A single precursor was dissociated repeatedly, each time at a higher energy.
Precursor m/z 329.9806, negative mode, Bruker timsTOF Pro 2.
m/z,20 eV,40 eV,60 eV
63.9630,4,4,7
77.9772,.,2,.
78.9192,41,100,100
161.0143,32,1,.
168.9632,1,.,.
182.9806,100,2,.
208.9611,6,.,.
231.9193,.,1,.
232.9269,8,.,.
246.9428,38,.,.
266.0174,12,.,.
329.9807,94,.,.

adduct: [M-H]-
formula: C12H14BrNO3S
smiles: C=CCNC(=O)CS(=O)(=O)Cc1ccc(Br)cc1
